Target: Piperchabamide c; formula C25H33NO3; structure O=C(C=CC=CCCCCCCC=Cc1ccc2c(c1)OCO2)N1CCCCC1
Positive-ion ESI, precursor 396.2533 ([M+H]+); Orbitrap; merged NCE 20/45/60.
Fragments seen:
over 30%: 135.0438, 396.2535
5 to 30%: 69.0696, 86.0961, 98.0961, 103.0539, 112.0754, 131.0489
up to 5%: 53.0384, 67.0539, 79.0539, 81.0332, 84.0805, 161.0595, 283.1694
